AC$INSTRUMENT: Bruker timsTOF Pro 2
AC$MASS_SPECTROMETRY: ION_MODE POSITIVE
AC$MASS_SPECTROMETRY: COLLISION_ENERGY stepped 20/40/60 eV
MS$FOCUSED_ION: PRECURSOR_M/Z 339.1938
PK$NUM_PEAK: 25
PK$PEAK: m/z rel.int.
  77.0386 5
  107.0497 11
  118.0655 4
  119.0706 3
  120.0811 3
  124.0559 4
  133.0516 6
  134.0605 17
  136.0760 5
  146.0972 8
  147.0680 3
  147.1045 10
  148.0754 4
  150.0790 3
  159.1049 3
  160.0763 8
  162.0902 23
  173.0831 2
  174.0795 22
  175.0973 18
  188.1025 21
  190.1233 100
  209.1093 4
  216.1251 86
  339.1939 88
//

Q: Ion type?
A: [M+H]+
Q: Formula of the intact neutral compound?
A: C18H22N6O
Q: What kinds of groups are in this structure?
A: methoxy, aniline nitrogen, benzene ring, piperidine, pyrazole, pyrimidine
Q: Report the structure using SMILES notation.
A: COc1cccc(N2CCCC(Nc3ncnc4c3cnn4C)C2)c1
Q: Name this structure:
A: 1-(3-methoxyphenyl)-N-{1-methyl-1H-pyrazolo[3,4-d]pyrimidin-4-yl}piperidin-3-amine
